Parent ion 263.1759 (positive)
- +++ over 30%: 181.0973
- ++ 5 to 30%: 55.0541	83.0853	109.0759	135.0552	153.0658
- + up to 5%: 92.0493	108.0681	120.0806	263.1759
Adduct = [M+H]+
Formula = C15H22N2O2
Fragments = 181.0973 C9H13N2O2+, 153.0658 C7H9N2O2+, 83.0853 C6H11+
Groups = ester, aniline nitrogen, benzene ring
Smiles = CCOC(=O)c1ccc(NC2CCCCC2)c(N)c1
Name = Ferrostatin-1
Instrument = Orbitrap ID-X
Collision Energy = NCE 30%
